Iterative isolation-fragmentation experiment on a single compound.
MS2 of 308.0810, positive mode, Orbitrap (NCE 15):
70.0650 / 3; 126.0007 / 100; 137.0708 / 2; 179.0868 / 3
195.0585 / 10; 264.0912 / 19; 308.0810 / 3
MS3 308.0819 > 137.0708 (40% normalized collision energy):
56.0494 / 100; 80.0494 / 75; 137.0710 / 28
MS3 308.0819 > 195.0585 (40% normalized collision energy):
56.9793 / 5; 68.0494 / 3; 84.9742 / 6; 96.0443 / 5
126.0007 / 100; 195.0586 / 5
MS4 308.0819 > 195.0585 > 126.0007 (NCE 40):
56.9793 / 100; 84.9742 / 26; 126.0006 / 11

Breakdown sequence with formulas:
C12H14N5O3S+ -(C3H3N3O2)-> C9H11N2OS+ -(C4H7N)-> C5H4NOS+
Adduct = [M+H]+
Formula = C12H13N5O3S
Smiles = OC(=O)c1cn(C2CCN(C(=O)c3csnc3C)C2)nn1
